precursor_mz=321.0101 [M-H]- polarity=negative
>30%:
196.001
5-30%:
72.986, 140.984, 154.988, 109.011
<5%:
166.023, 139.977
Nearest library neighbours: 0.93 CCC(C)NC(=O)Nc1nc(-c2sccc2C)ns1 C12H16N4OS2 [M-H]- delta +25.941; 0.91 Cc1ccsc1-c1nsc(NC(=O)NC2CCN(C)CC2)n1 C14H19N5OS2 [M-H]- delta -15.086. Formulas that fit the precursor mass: C10H9F3N4OS2 (+1.2 ppm), C15H6F4N2S (-4.4 ppm), C8H17ClFN2O2PS2 (+10.0 ppm); 107 CHNOPSFCl formulas within 10 ppm. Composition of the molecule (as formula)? C10H9F3N4OS2. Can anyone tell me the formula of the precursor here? C10H8F3N4OS2-. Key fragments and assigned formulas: 196.001 C7H6N3S2-. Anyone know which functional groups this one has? urea; thiophene; trifluoromethyl. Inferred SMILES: Cc1ccsc1-c1nsc(NC(=O)NCC(F)(F)F)n1. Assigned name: 1-[3-(3-methylthiophen-2-yl)-1,2,4-thiadiazol-5-yl]-3-(2,2,2-trifluoroethyl)urea. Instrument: Bruker timsTOF Pro 2. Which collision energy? 40 eV. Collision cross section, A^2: 249.1.
